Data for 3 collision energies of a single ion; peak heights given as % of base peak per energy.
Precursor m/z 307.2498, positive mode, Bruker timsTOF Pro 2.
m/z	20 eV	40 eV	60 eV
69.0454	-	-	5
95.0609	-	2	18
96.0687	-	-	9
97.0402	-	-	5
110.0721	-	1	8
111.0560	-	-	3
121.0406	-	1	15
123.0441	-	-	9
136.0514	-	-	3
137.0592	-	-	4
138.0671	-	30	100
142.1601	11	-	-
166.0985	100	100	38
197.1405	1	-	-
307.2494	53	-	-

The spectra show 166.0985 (C8H12N3O+) as the strongest signal at low energy, with 138.0671 (C6H8N3O+) taking its place at high energy.
In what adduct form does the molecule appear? [M+H]+. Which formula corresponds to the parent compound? C17H30N4O. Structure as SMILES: CCC1CCC(N(C)C(=O)Nc2c(C)nn(CC)c2C)CC1.
